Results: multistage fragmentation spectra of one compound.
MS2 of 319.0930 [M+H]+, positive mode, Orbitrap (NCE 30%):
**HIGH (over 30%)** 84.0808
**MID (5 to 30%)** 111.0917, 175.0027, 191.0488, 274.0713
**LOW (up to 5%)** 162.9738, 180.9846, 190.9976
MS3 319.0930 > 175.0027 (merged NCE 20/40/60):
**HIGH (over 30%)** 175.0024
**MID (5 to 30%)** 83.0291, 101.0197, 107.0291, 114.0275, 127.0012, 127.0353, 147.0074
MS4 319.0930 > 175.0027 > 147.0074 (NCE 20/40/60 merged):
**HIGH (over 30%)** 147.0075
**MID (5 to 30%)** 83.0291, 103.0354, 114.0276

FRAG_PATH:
C13H17F2N2O3S+ -(C6H12N2O2)-> C7H5F2OS+ -(CO)-> C6H5F2S+
Q: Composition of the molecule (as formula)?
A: C13H16F2N2O3S
Q: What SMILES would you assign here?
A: Cc1cc(F)c(S(=O)(=O)NC2CCCCNC2=O)cc1F
